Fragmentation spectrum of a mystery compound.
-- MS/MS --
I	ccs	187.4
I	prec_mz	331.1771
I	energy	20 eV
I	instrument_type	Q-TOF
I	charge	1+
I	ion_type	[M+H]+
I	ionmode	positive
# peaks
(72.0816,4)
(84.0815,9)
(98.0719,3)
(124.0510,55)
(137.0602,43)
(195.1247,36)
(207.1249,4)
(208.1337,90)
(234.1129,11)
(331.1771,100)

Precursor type [M+H]+; M(neutral) = 331.1771 - 1.0073 = 330.1698 Da.
We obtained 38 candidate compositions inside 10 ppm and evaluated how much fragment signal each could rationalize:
C10H22N10OS -0.2 ppm, 100%
C17H22N4O3 +1.9 ppm, 100%
C12H23ClN8O +4.5 ppm, 100%
C11H23N8O2P +5.0 ppm, 100%
Coverage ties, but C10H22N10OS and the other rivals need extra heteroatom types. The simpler C17H22N4O3 is right (+1.9 ppm; RDBE 9).
Peak-by-peak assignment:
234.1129 C13H16NO3+, loss of C4H7N3
208.1337 C12H18NO2+, loss of C5H5N3O
195.1247 C9H15N4O+, loss of C8H8O2
137.0602 C8H9O2+, loss of C9H14N4O
124.0510 C5H6N3O+, loss of C12H17NO2
Cleavage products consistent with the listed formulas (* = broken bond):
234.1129 *C(=O)N1Cc2ccc(OC)cc2OC(C)(C)C1
208.1337 *N1Cc2ccc(OC)cc2OC(C)(C)C1
195.1247 *N(CC(*)(C)C)C(=O)Nc1cnn(C)c1
137.0602 *Cc1ccc(OC)cc1O*
Formula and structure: C17H22N4O3; COc1ccc2c(c1)OC(C)(C)CN(C(=O)Nc1cnn(C)c1)C2
